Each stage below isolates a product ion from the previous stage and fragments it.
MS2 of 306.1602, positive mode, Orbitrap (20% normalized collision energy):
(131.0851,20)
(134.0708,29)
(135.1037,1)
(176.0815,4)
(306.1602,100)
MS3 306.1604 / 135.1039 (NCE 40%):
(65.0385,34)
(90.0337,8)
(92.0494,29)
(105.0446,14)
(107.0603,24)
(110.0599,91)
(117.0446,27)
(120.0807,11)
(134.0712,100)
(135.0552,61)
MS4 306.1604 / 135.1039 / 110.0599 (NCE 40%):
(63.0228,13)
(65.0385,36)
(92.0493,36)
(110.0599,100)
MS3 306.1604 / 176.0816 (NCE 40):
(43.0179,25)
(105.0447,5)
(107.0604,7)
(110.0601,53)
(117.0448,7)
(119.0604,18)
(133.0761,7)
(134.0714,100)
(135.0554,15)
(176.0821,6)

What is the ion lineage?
C19H20N3O+, minus C10H10 gives C9H10N3O+
Adduct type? [M+H]+
Provide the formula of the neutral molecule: C19H19N3O
Structure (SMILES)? Cc1cccnc1-c1noc(CC2CCCc3ccccc32)n1
